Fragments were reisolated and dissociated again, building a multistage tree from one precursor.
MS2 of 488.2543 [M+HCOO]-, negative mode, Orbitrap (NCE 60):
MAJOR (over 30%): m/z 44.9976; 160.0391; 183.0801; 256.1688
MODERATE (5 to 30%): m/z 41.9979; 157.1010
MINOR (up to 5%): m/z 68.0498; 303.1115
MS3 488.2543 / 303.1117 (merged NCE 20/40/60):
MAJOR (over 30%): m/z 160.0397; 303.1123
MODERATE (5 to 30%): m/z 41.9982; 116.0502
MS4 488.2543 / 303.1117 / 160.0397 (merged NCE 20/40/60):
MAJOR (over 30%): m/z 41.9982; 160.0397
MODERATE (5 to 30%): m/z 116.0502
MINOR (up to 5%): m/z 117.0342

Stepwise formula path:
C29H34N3O4-, minus C10H19NO2 gives C19H15N2O2-, minus C10H9N gives C9H6NO2-
Q: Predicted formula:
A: C28H33N3O2
Q: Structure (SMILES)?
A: CCCCN1C(=O)c2ccccc2C(C(=O)NCCc2c[nH]c3ccccc23)C12CCCC2
Q: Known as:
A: EiM08-30567
